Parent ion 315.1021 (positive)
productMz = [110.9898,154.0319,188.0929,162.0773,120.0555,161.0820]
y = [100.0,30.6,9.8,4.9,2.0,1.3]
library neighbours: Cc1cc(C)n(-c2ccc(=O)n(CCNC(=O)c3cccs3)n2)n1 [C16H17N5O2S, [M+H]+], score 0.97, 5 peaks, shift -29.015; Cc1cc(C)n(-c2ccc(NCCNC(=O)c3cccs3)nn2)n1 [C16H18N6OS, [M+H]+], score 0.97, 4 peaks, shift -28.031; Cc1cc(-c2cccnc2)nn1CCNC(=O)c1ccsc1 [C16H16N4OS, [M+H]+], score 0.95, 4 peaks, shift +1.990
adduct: [M+H]+
neutral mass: 314.0950
formula: C14H14N6OS
fragments: 188.0929 C9H10N5+; 154.0319 C7H8NOS+; 110.9898 C5H3OS+
smiles: O=C(NCCNc1ccc(-n2cccn2)nn1)c1cccs1
instrument: Orbitrap ID-X
collision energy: NCE 60%
